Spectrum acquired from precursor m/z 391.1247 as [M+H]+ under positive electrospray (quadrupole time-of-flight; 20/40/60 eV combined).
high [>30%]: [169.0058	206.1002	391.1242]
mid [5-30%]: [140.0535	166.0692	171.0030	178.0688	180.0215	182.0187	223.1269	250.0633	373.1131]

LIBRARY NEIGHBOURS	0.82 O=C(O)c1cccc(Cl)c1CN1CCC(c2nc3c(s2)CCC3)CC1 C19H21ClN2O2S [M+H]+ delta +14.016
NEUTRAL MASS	390.1169
FORMULA	C20H23ClN2O2S
SMILES	O=C(O)c1cccc(Cl)c1CN1CCC(c2nc3c(s2)CCCC3)CC1
